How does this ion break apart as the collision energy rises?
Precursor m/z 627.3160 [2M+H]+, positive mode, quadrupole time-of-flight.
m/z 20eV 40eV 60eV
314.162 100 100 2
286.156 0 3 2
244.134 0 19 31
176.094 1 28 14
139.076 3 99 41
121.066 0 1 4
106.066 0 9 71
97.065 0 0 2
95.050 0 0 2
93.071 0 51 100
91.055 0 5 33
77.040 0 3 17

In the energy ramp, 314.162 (C16H20N5O2+) starts as the base peak and 93.071 (C7H9+) ends as it.
{"fragments": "314.162 C16H20N5O2+, 244.134 C15H18NO2+, 176.094 C8H10N5+, 139.076 C8H11O2+, 106.066 C7H8N+, 93.071 C7H9+, 91.055 C7H7+, 77.040 C6H5+", "formula": "C16H19N5O2", "smiles": "O=C(Nc1ccc(Cc2nnn[nH]2)cc1)C1CC12CCOCC2"}
